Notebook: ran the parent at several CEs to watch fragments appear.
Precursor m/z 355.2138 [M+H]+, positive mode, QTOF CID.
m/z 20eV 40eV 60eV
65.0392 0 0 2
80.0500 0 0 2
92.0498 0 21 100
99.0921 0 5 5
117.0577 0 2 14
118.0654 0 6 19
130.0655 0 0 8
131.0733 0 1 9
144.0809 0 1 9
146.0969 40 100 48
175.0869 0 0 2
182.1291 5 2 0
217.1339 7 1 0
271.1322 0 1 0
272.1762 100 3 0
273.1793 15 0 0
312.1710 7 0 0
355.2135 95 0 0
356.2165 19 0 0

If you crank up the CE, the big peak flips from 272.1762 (C16H22N3O+) to 92.0498 (C6H6N+).
Interpreted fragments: 272.1762 C16H22N3O+; 146.0969 C10H12N+; 118.0654 C8H8N+; 117.0577 C8H7N+; 92.0498 C6H6N+
Write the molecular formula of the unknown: C20H26N4O2
Structure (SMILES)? Cc1cc(CN2CCN(C(=O)C3(c4cccnc4)CCCC3)CC2)no1
